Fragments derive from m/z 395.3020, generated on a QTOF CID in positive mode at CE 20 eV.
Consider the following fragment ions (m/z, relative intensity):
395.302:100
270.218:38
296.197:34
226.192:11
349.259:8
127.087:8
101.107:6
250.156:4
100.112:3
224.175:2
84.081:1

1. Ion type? [M+H]+
2. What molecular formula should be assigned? C21H38N4O3
3. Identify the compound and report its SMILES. CCOC1CCCCC1NC(=O)N1CCC(NC(=O)NC2CCCCC2)CC1
